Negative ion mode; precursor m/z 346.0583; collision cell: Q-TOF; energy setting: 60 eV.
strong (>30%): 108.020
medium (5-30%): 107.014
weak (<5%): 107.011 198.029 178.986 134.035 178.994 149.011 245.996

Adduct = [M-H]-
Formula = C14H13ClF3N3O2
Name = 3-chloro-N-[1-(2-methoxyethyl)-1H-pyrazol-4-yl]-5-(trifluoromethyl)benzamide
Smiles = COCCn1cc(NC(=O)c2cc(Cl)cc(C(F)(F)F)c2)cn1
